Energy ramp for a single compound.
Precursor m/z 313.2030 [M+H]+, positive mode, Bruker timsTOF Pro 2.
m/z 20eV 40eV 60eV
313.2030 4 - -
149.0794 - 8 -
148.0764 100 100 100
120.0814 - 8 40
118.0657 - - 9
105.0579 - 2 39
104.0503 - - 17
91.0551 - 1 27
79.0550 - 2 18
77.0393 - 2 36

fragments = 148.0764 C9H10NO+; 120.0814 C8H10N+; 105.0579 C7H7N+; 104.0503 C7H6N+; 91.0551 C7H7+; 79.0550 C6H7+; 77.0393 C6H5+
formula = C18H24N4O
smiles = c1(N(C)C)ccc(C(=O)N2CCC(Cc3ncc[nH]3)CC2)cc1
